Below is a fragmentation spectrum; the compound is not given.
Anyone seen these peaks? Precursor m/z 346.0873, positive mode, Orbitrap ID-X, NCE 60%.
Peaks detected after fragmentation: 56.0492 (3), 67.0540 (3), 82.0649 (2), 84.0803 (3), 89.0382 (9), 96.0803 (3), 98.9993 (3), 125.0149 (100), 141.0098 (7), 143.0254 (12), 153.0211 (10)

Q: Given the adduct [M+H]+, what is the neutral mass? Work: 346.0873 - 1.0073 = 345.0800 Da.
Within 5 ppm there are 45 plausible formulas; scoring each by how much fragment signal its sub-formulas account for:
C14H20NO5PS +0.1 ppm, 100%
C15H20ClNO4S -0.4 ppm, 100%
C11H10F3N7O3 +0.9 ppm, 100%
C14H9F2N7O2 +4.2 ppm, 100%
Coverage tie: C15H20ClNO4S and C11H10F3N7O3. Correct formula C15H20ClNO4S, mass error -0.4 ppm, RDBE 6.
Fragment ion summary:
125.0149 C7H6Cl+, loss of C8H15NO4S; chlorobenzyl
96.0803 C6H10N+, loss of C9H11ClO4S
89.0382 C7H5+, loss of C8H16ClNO4S
84.0803 C5H10N+, loss of C10H11ClO4S; tetrahydropyridinium (piperidine type)
67.0540 C5H7+, loss of C10H14ClNO4S
56.0492 C3H6N+, loss of C12H15ClO4S
With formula C15H20ClNO4S, the structure that explains the spectrum is Cc1ccc(Cl)cc1S(=O)(=O)N1CCCC(CCC(=O)O)C1.
